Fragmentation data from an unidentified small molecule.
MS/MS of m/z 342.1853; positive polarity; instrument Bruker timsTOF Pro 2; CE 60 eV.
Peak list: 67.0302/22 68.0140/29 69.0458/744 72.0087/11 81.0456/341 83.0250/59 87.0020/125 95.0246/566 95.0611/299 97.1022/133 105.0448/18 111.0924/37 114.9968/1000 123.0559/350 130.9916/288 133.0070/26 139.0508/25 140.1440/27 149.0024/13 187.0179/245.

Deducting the [M+H]+ adduct from the precursor gives 342.1853 - 1.0073 = 341.1780 Da.
Q: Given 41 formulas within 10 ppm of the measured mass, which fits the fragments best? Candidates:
C14H21F2N7O +1.3 ppm, 66%
C16H27N3O3S +2.1 ppm, 99%
C10H28N7O2PS +5.1 ppm, 72%
C9H24FN9O2S +6.6 ppm, 72%
Consensus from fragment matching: C16H27N3O3S (+2.1 ppm error, RDBE 5).
Fragment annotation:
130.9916 C3H3N2O2S+, loss of C13H25NO
114.9968 C3H3N2OS+, loss of C13H25NO2
97.1022 C7H13+, loss of C9H15N3O3S
95.0611 C5H7N2+, loss of C11H21NO3S
69.0458 C3H5N2+, loss of C13H23NO3S
Annotation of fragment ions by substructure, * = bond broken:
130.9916 *n1ccnc1S(*)(=O)=O
97.1022 *C1CCCCC1C
69.0458 *c1nccn1*
The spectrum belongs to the C16H27N3O3S compound CC1CCCCC1NC(=O)C(C)S(=O)(=O)c1nccn1C(C)C.
No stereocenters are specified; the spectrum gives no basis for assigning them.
